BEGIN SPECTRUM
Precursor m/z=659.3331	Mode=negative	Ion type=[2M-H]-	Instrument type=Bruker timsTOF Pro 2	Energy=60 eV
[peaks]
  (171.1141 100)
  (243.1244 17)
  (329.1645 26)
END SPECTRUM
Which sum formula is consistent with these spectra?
C17H22N4O3
Assign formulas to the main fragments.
171.1141 C8H15N2O2-
Annotation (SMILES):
CC(CC(=O)O)N1CCN(C(=O)Cc2cnn3ccccc23)CC1
